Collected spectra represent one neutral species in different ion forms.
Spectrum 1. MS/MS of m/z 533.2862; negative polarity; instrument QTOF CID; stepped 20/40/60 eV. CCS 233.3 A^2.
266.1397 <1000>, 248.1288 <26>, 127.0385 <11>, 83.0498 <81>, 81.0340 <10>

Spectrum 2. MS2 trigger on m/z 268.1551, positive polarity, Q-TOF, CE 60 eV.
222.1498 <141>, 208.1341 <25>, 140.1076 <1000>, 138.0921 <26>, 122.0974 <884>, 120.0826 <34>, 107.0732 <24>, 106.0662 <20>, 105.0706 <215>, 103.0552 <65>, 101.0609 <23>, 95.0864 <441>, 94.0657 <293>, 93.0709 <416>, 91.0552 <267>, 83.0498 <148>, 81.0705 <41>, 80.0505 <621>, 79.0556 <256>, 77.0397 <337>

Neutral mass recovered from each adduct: 267.1467 from 533.2862 as [2M-H]-, 267.1478 from 268.1551 as [M+H]+.
1. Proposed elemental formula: C14H21NO4
2. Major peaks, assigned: from the [2M-H]- precursor, 266.1397 C14H20NO4-, 83.0498 C5H7O-
3. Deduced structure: O=C(O)CCCCC(=O)N1CC2C3CCC(O3)C2C1
